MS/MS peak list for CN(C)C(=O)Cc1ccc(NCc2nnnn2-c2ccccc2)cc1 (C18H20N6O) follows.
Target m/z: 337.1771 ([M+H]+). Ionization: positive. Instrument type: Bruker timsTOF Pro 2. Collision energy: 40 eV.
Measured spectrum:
strong [> 30 %]: [119.0736,146.0609,191.1187]
medium [5–30 %]: [118.0659,119.0614,131.0611]
weak [≤ 5 %]: [90.0463,91.0548]
